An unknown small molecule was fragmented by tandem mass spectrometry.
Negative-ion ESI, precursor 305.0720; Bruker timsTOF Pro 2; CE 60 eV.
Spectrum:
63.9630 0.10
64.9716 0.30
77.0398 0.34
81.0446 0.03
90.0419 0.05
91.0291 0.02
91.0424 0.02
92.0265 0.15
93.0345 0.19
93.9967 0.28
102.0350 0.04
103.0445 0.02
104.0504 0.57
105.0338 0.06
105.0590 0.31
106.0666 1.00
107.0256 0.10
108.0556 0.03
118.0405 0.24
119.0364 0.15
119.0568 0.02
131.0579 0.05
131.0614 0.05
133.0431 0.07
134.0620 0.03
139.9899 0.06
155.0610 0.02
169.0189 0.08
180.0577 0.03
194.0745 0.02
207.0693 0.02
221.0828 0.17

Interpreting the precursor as [M-H]- gives M = 305.0720 + 1.0073, i.e. 306.0793 Da.
Candidates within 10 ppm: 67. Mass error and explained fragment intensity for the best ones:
C10H15FN4O4S -1.7 ppm, 100%
C13H14N4O3S +2.0 ppm, 99%
C11H19N2O4PS -3.4 ppm, 99%
C12H19ClN2O3S -4.0 ppm, 99%
Parsimony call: C13H14N4O3S (+2.0 ppm, RDBE 9) beats C10H15FN4O4S, which covers the fragments equally but needs more heteroatom kinds.
MS2 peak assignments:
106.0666 C7H8N-, loss of C6H5N3O3S
105.0590 C7H7N-, loss of C6H6N3O3S
104.0504 C7H6N-, loss of C6H7N3O3S
77.0398 C6H5-, loss of C7H8N4O3S
64.9716 HO2S-, loss of C13H12N4O
Best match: 4-(methylsulfamoyl)-N-[(pyrimidin-2-yl)methyl]benzamide (C13H14N4O3S), SMILES CNS(=O)(=O)c1ccc(C(=O)NCc2ncccn2)cc1
